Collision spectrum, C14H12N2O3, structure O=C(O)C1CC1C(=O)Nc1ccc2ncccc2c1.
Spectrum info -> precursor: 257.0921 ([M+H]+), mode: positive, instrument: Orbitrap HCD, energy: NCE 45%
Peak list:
|Mass|height|
|:-:|:-:|
|144.0684|217|
|145.0762|999|
|146.0601|521|
|171.0555|916|
|211.0870|106|
|213.1026|121|
|239.0818|175|
|257.0924|140|
